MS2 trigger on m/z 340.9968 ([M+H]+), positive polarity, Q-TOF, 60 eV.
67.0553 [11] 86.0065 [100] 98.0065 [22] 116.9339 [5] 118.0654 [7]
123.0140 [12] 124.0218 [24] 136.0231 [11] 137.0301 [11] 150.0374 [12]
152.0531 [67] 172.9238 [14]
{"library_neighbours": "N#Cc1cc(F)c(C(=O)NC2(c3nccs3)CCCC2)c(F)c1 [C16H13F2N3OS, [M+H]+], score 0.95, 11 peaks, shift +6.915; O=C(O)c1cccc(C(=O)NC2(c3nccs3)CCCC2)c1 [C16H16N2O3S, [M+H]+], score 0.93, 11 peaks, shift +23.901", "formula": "C13H13BrN2O2S", "precursor_ion": "C13H14BrN2O2S+", "fragments": "152.0531 C8H10NS+, 124.0218 C6H6NS+, 86.0065 C3H4NS+", "smiles": "C1CCC(NC(=O)c2ccc(Br)o2)(c2nccs2)C1", "name": "5-bromo-N-[1-(1,3-thiazol-2-yl)cyclopentyl]furan-2-carboxamide"}
